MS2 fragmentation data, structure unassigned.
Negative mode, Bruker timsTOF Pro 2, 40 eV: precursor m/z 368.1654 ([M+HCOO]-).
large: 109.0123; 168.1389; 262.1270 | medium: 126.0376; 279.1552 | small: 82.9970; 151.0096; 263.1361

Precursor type [M+HCOO]-; M(neutral) = 368.1654 - 44.9982 = 323.1672 Da.
Mass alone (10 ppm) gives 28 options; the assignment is C16H25N3O2S, error +1.4 ppm, RDBE 6.
Subformula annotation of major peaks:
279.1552 C15H23N2OS-, loss of C2H3NO3
262.1270 C15H20NOS-, loss of C2H6N2O3
168.1389 C10H18NO-, loss of C7H8N2O3S
126.0376 C6H8NS-, loss of C11H18N2O4
109.0123 C6H5S-, loss of C11H21N3O4
Annotation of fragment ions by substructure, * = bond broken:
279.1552 *NC(CC(=O)NC1(C)CCC(C)CC1)c1cccs1
262.1270 *C(CC(=O)NC1(C)CCC(C)CC1)c1cccs1
168.1389 *CC(=O)NC1(C)CCC(C)CC1
126.0376 *CC(N*)c1cccs1
This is 3-(carbamoylamino)-N-(1,4-dimethylcyclohexyl)-3-(thiophen-2-yl)propanamide (C16H25N3O2S): CC1CCC(C)(NC(=O)CC(NC(N)=O)c2cccs2)CC1
Positional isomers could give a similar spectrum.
